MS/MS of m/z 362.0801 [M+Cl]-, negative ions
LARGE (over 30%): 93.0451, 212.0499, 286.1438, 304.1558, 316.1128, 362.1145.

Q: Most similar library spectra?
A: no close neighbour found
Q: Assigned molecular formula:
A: C18H17NO5
Q: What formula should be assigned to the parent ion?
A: C18H17ClNO5-
Q: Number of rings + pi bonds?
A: 11
Q: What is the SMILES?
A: O=C(NCC1COc2ccccc2O1)C1COc2ccccc2O1
Q: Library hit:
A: N-(2,3-dihydro-1,4-benzodioxin-2-ylmethyl)-2,3-dihydro-1,4-benzodioxine-2-carboxamide
Q: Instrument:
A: Orbitrap ID-X
Q: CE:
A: NCE 15/20/60 merged
